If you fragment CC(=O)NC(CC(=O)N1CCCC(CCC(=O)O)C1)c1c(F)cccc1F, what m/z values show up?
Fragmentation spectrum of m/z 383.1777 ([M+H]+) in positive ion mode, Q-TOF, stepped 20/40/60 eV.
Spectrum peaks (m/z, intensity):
m/z 96.0812 intensidad 0.22 [C6H10N+] | m/z 140.1075 intensidad 0.31 [C8H14NO+] | m/z 142.0469 intensidad 1.00 [C7H6F2N+] | m/z 158.1181 intensidad 0.70 [C8H16NO2+] | m/z 167.0309 intensidad 0.42 [C9H5F2O+] | m/z 184.0574 intensidad 0.29 [C9H8F2NO+] | m/z 226.0681 intensidad 0.25 [C11H10F2NO2+] | m/z 383.1787 intensidad 0.28 [C19H25F2N2O4+]
